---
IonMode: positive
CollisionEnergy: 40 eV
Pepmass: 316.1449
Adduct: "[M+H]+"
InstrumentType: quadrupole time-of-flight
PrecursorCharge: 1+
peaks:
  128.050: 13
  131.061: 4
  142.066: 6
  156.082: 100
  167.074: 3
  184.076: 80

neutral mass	315.1372
precursor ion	C20H18N3O+
fragments	184.076 C12H10NO+, 156.082 C11H10N+, 142.066 C10H8N+, 131.061 C8H7N2+, 128.050 C9H6N+
formula	C20H17N3O
rdbe	14
groups	amide; benzene ring; pyridine; indole
smiles	c1ccc2cc[nH]c2c1NC(=O)CCc1ccc2ccccc2n1
name	N-(1H-indol-7-yl)-3-(quinolin-2-yl)propanamide
